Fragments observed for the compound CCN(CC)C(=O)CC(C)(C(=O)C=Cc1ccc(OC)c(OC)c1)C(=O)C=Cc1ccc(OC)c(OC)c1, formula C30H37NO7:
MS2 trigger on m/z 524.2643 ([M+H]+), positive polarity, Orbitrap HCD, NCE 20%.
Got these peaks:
191.071 <100> (C11H11O3+), 224.129 <15> (C12H18NO3+)
